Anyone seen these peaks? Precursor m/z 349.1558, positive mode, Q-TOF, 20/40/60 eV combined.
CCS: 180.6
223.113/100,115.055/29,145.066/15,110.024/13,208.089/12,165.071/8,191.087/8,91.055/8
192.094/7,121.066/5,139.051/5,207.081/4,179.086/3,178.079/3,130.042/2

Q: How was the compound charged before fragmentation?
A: [M+H]+
Q: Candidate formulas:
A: C21H20N2O3 (+3.2 ppm), C19H17FN6 (-3.9 ppm), C14H28F3O2PS (-4.2 ppm), C21H20F4 (-4.6 ppm), C18H21F5O (-7.8 ppm); 67 CHNOPSFCl formulas within 10 ppm
Q: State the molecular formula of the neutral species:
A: C21H20N2O3
Q: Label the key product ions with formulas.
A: 223.113 C16H15O+; 145.066 C10H9O+; 115.055 C9H7+
Q: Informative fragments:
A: 121.066 = methoxybenzyl; 91.055 = benzyl/tropylium
Q: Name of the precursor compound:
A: 7-methoxy-2-(5-methyl-1,3-oxazole-4-carbonyl)-3-phenyl-1,2,3,4-tetrahydroisoquinoline
Q: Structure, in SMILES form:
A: c12cc(OC)ccc1CC(c1ccccc1)N(C(=O)c1ncoc1C)C2
